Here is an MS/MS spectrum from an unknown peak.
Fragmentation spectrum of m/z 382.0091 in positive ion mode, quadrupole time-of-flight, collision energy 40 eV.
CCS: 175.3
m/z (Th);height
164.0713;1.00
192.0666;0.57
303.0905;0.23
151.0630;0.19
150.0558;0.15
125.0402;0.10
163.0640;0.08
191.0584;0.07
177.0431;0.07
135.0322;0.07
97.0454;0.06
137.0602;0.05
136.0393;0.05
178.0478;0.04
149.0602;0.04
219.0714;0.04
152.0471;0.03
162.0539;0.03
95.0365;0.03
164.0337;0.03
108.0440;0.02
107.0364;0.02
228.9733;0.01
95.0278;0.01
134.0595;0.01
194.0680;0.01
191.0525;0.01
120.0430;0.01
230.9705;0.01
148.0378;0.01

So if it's [M+H]+, the molecule itself is 382.0091 - 1.0073 = 381.0018 Da.
The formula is C16H13BrFNO4 (+1.6 ppm, RDBE 10).
Explained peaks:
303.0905 C16H14FNO4+, loss of a bromine radical (Br)
151.0630 C8H9NO2+, loss of C8H5BrFO2
137.0602 C8H9O2+, loss of C8H5BrFNO2
125.0402 C7H6FO+, loss of C9H8BrNO3
97.0454 C6H6F+, loss of C10H8BrNO4
Substructures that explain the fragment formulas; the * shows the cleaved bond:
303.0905 *c1cc2c(cc1NC(=O)COc1ccccc1F)OCCO2
125.0402 *COc1ccccc1F
97.0454 *c1ccccc1F
Solution: N-(7-bromo-2,3-dihydro-1,4-benzodioxin-6-yl)-2-(2-fluorophenoxy)acetamide (C16H13BrFNO4), SMILES O=C(COc1ccccc1F)Nc1cc2c(cc1Br)OCCO2.
